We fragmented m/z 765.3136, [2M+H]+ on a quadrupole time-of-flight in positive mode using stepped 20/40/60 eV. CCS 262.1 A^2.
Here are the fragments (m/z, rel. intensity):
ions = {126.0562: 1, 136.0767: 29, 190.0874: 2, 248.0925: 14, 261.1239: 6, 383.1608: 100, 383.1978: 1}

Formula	C21H22N2O5
Precursor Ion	C42H45N4O10+
Smiles	c1c(O)ccc2c1OCCN(C(=O)C1CC(=O)N(c3ccccc3OC)C1)C2
